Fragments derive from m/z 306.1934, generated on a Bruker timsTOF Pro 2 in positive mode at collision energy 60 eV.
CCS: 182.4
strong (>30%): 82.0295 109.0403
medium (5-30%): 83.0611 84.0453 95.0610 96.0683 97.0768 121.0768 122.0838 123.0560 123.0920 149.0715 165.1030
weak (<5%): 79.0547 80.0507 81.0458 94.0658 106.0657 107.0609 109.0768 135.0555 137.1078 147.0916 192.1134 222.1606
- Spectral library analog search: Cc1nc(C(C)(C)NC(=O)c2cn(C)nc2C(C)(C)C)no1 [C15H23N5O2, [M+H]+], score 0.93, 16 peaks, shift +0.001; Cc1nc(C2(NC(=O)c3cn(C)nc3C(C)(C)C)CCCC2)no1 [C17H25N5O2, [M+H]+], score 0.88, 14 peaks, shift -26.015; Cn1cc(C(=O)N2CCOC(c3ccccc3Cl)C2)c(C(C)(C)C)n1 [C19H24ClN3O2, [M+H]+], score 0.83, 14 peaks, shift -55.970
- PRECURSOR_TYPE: [M+H]+
- What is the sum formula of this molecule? C15H23N5O2
- Fragment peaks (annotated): 149.0715 C8H9N2O+; 109.0403 C5H5N2O+; 82.0295 C4H4NO+
- What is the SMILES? Cc1noc(C(C)(C)NC(=O)c2cn(C)nc2C(C)(C)C)n1
